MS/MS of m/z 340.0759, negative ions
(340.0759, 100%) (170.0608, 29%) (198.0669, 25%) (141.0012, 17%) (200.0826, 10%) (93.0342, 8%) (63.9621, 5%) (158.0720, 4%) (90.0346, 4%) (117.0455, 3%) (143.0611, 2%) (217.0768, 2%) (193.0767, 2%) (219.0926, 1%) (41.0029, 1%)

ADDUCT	[M-H]-
NEUTRAL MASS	341.0834
FORMULA	C17H15N3O3S
FRAGMENTS	200.0826 C11H10N3O-; 198.0669 C11H8N3O-; 158.0720 C9H8N3-; 141.0012 C6H5O2S-; 63.9621 O2S-
SMILES	Cn1nc(-c2ccccc2NS(=O)(=O)c2ccccc2)ccc1=O
INSTRUMENT	Orbitrap ID-X
COLLISION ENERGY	merged NCE 20/60
